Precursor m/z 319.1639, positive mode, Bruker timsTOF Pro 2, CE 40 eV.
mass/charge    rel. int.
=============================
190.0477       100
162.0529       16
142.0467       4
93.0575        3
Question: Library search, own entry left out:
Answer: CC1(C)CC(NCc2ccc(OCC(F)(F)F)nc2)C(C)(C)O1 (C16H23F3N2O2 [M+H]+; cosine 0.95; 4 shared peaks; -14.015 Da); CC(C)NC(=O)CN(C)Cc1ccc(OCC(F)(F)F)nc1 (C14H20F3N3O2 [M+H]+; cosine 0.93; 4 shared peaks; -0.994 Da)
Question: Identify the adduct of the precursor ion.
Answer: [M+H]+
Question: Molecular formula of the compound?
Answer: C15H21F3N2O2
Question: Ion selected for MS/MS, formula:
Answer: C15H22F3N2O2+
Question: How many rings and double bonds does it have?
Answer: 5
Question: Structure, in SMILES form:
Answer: CC(NCc1ccc(OCC(F)(F)F)nc1)C1CCCCO1
